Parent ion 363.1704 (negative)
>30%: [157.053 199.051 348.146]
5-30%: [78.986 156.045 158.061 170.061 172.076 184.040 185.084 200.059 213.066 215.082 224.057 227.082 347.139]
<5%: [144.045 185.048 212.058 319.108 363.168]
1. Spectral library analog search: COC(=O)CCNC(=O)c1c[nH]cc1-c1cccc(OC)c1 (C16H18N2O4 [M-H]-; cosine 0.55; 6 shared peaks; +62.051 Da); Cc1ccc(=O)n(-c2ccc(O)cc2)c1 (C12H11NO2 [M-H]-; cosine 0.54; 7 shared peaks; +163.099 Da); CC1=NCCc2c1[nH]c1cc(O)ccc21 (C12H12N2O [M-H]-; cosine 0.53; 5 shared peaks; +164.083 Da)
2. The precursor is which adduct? [M-H]-
3. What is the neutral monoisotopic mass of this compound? 364.1787
4. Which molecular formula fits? C22H24N2O3
5. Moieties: amide, methoxy, benzene ring, indole
6. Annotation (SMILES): CCOc1ccccc1CCNC(=O)C=Cc1c[nH]c2c(OC)cccc12
7. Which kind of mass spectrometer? Orbitrap ID-X
8. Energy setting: 45% (normalized)
